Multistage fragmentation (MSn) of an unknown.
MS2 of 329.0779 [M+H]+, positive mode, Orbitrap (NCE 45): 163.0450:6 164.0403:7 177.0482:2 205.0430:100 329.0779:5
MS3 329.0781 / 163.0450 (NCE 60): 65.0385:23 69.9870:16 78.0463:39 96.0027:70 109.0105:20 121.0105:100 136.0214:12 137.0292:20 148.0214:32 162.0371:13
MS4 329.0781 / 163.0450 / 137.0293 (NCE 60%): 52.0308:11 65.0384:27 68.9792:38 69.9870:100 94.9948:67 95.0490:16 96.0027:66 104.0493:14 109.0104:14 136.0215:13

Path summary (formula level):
C17H17N2OS2+, minus C8H8NOS gives C9H9NS+, minus C2H2 gives C7H7NS+
1. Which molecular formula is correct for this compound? C17H16N2OS2
2. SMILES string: Cc1ccc(SCC(=O)Nc2ccc3nc(C)sc3c2)cc1
